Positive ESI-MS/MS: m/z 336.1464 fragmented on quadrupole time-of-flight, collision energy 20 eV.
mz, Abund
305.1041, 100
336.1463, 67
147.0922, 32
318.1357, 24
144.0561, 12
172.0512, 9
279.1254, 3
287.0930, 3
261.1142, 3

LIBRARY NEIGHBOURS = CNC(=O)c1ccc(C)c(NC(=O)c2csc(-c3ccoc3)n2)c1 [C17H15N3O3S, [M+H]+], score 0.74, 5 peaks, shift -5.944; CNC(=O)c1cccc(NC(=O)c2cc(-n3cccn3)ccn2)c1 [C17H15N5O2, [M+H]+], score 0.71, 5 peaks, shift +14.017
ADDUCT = [M+H]+
NEUTRAL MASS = 335.1382
FORMULA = C18H17N5O2
FRAGMENTS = 318.1357 C18H16N5O+; 305.1041 C17H13N4O2+; 147.0922 C9H11N2+
SMILES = CNC(=O)c1cccc(NC(=O)c2cc(-n3cccn3)ccn2)c1C
